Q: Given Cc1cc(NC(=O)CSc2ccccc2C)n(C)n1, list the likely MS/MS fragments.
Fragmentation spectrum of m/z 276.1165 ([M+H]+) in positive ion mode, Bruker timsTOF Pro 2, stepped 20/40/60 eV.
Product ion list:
83.061[6] 95.061[14] 96.056[3] 97.064[13] 109.077[3] 110.072[58] 112.088[89] 124.088[12] 137.043[6] 138.067[13] 152.082[14] 276.117[100]
